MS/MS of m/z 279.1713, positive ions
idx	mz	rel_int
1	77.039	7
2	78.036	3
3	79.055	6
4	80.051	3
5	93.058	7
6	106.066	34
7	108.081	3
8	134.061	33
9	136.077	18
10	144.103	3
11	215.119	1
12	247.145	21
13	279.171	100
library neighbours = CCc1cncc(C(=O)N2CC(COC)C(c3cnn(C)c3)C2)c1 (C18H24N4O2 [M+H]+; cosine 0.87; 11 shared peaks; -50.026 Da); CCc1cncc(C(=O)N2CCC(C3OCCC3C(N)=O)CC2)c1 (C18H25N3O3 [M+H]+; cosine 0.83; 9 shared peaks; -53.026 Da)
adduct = [M+H]+
neutral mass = 278.1630
candidate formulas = C15H22N2O3 (+3.5 ppm), C13H24F2N2S (+4.3 ppm), C15H25ClF2 (+9.8 ppm); 14 CHNOPSFCl formulas within 10 ppm
formula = C15H22N2O3
fragments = 247.145 C14H19N2O2+; 136.077 C8H10NO+; 134.061 C8H8NO+; 106.066 C7H8N+; 93.058 C6H7N+
groups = amide, methoxy, pyridine, pyrrolidine
smiles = CCc1cncc(C(=O)N2CC(OC)CC2COC)c1
instrument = Bruker timsTOF Pro 2
collision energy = stepped 20/40/60 eV
ccs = 168.5
